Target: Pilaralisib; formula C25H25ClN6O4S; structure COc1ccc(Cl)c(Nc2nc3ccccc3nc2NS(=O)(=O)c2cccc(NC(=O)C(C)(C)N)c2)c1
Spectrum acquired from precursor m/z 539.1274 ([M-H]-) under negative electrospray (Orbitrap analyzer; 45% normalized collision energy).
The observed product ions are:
539.126 66 C25H24ClN6O4S-
466.037 24 C21H13ClN5O4S-
448.153 76
318.135 61
247.062 40
241.065 100
177.103 36 C10H13N2O-
156.022 39 C7H7ClNO-
